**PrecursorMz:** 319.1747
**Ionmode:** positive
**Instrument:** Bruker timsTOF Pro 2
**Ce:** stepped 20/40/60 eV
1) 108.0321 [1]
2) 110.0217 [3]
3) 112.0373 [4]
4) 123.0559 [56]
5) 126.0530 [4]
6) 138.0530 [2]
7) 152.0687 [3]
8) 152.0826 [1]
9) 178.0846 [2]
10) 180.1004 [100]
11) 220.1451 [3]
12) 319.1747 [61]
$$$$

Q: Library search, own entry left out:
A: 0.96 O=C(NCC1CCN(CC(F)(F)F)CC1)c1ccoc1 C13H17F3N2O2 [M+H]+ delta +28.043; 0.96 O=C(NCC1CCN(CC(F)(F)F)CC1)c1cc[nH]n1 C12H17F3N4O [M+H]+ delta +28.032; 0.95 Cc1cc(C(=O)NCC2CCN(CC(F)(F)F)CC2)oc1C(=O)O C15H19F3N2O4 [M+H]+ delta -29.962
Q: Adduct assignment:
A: [M+H]+
Q: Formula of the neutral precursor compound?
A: C14H21F3N4O
Q: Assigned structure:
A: CCc1cc(C(=O)NCC2CCN(CC(F)(F)F)CC2)[nH]n1
